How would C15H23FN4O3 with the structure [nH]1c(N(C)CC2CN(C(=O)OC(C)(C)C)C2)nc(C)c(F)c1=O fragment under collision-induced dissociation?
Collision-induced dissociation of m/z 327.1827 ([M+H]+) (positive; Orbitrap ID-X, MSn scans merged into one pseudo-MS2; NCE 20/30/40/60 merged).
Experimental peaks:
short [0-5%]: 141.046 [C6H6FN2O+], 54.034 [C3H4N+]
medium [5-30%]: 114.035, 72.024, 253.110 [C11H14FN4O2+], 327.183 [C15H24FN4O3+], 42.034 [C2H4N+], 153.046 [C7H6FN2O+], 127.030 [C5H4FN2O+]
tall [30-100%]: 227.130 [C10H16FN4O+], 271.120 [C11H16FN4O3+], 170.072 [C7H9FN3O+]
